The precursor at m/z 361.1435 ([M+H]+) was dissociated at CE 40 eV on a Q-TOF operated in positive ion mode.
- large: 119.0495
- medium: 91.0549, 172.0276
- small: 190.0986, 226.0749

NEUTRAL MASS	360.1353
PRECURSOR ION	C18H22ClN4O2+
FRAGMENTS	172.0276 C6H7ClN3O+; 119.0495 C8H7O+; 91.0549 C7H7+
FORMULA	C18H21ClN4O2
RDBE	10
GROUPS	amide; aniline nitrogen; benzene ring; piperidine; aryl chloride
SMILES	Cc1ccc(C(=O)NC2CCN(c3cnn(C)c(=O)c3Cl)CC2)cc1
